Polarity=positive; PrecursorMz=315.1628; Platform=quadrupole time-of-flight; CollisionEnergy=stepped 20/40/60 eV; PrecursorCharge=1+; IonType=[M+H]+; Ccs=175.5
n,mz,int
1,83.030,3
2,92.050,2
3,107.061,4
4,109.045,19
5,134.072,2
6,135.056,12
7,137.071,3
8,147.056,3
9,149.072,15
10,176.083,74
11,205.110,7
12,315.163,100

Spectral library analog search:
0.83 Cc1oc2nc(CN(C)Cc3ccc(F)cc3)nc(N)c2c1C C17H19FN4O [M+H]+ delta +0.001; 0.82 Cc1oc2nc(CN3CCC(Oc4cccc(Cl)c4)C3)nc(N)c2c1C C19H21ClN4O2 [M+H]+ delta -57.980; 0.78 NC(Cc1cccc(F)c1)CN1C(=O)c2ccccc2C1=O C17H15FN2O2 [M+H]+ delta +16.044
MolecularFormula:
C17H19FN4O
Present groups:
tertiary amine, benzene ring, furan, pyrimidine, aryl fluoride
Enter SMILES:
Cc1oc2nc(CN(C)Cc3cccc(F)c3)nc(N)c2c1C
